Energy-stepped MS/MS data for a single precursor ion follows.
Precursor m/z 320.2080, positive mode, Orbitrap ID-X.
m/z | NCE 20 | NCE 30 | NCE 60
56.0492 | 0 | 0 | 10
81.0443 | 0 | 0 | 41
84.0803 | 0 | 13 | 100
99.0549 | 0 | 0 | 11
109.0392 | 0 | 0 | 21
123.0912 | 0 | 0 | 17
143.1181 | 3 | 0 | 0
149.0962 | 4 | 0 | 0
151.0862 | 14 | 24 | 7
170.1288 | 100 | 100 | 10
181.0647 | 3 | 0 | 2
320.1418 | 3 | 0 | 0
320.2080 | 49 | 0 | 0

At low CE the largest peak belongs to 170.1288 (C8H16N3O+); by high CE, 84.0803 (C5H10N+) is largest.
{"adduct": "[M+H]+", "fragments": "170.1288 C8H16N3O+, 151.0862 C8H11N2O+, 123.0912 C7H11N2+, 109.0392 C5H5N2O+, 99.0549 C4H7N2O+, 84.0803 C5H10N+, 81.0443 C4H5N2+", "formula": "C16H25N5O2", "smiles": "CC(C)n1ccc(CC(=O)N2CCCC(N3CCNC3=O)C2)n1"}
